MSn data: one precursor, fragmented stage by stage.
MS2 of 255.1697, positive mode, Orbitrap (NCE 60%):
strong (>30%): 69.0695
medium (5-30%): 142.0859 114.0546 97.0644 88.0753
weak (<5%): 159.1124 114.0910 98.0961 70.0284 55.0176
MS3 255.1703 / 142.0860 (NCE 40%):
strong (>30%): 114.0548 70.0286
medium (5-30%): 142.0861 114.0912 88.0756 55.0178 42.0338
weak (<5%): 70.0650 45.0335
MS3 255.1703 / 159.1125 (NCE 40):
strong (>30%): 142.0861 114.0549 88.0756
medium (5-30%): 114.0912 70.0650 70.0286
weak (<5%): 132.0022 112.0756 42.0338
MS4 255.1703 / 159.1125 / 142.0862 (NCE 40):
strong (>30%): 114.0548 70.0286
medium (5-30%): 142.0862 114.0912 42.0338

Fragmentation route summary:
C13H23N2O3+, minus C6H11NO gives C7H12NO2+
C13H23N2O3+, minus C6H8O gives C7H15N2O2+, minus H3N gives C7H12NO2+
{"adduct": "[M+H]+", "formula": "C13H22N2O3", "smiles": "C1CCCC1C(=O)NCCC(=O)N1CCOCC1"}
